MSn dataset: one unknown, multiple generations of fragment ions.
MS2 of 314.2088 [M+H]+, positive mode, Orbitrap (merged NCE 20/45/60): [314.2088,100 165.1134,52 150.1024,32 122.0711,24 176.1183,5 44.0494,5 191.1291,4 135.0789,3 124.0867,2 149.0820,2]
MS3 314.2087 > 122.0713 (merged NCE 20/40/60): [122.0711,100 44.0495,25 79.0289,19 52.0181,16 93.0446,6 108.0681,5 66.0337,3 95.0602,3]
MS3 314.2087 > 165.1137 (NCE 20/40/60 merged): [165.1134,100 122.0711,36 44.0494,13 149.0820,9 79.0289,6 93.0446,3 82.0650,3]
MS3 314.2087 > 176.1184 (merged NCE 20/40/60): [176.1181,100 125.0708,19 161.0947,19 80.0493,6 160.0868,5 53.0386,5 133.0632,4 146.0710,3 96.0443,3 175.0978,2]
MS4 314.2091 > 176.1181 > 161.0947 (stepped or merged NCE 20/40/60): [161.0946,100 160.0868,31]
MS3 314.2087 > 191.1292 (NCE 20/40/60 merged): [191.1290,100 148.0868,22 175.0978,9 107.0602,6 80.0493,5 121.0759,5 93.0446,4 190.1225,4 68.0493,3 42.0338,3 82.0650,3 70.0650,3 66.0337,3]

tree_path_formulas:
C16H24N7+ -(C10H16N4)-> C6H8N3+
C16H24N7+ -(C8H11N3)-> C8H13N4+
C16H24N7+ -(C6H10N4)-> C10H14N3+ -(CH3)-> C9H11N3+
C16H24N7+ -(C6H9N3)-> C10H15N4+
Elemental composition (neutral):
C16H23N7
Annotation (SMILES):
CCc1cnc(N2CCN(c3ccc(N(C)C)nn3)CC2)nc1
